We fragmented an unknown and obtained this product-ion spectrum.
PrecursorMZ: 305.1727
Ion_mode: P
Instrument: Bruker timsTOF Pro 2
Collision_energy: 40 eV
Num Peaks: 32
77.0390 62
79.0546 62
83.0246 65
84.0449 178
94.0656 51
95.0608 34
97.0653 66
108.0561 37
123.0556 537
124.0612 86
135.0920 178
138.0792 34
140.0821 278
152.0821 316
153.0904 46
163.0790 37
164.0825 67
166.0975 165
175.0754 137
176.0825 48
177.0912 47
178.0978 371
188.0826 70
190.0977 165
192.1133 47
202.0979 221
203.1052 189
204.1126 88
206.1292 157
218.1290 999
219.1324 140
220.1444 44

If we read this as [M+H]+, the neutral should be 305.1727 - 1.0073 = 304.1654 Da.
Against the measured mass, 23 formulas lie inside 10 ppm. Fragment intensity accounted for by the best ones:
C16H23F3O2 +1.3 ppm, 69%
C11H21FN6O3 -1.6 ppm, 67%
C14H20N6O2 +2.1 ppm, 95%
C9H18F2N10 -9.8 ppm, 70%
On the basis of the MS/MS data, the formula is C14H20N6O2 (+2.1 ppm; 8 rings and double bonds).
My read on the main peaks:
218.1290 C12H16N3O+, loss of C2H5N3O
178.0978 C9H12N3O+, loss of C5H9N3O
152.0821 C7H10N3O+, loss of C7H11N3O
140.0821 C6H10N3O+, loss of C8H11N3O
123.0556 C6H7N2O+, loss of C8H14N4O
Everything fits 1-(4-methoxy-6-methylpyrimidin-2-yl)-3-[(1H-1,2,3-triazol-1-yl)methyl]piperidin-3-ol, C14H20N6O2, SMILES COc1cc(C)nc(N2CCCC(O)(Cn3ccnn3)C2)n1.
